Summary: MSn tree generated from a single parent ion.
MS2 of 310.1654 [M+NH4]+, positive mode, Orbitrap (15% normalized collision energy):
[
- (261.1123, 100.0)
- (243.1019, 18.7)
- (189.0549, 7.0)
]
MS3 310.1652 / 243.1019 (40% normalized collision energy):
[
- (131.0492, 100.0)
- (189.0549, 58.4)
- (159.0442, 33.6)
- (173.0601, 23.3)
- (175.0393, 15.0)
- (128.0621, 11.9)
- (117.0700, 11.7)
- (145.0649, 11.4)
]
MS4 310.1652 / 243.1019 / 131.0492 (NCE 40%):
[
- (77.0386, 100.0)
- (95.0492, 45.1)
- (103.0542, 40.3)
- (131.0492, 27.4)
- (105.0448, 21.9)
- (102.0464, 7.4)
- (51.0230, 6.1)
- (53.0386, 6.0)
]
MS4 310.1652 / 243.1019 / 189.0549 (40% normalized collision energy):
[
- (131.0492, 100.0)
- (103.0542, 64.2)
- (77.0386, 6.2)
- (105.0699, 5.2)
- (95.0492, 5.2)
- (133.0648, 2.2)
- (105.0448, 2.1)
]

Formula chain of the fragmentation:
C16H24NO5+, minus CH9NO2 gives C15H15O3+, minus C6H8O2 gives C9H7O+
C16H24NO5+, minus CH9NO2 gives C15H15O3+, minus C4H6 gives C11H9O3+
Formula	C16H20O5
Smiles	COc1ccc2ccc(=O)oc2c1CC(O)C(C)(C)OC
Name	8-(2-hydroxy-3-methoxy-3-methylbutyl)-7-methoxychromen-2-one
